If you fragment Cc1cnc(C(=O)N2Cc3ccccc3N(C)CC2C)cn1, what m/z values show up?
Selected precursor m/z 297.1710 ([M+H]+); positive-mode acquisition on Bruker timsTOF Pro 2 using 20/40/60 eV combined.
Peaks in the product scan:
{91.055 11 [C7H7+], 93.045 16 [C5H5N2+], 118.066 17 [C8H8N+], 119.075 9 [C8H9N+], 120.059 42, 134.097 100 [C9H12N+], 144.082 30 [C10H10N+], 145.089 35 [C10H11N+], 148.113 14 [C10H14N+], 160.113 57 [C11H14N+], 178.098 68 [C9H12N3O+], 297.172 28 [C17H21N4O+]}
CCS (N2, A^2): 168.5
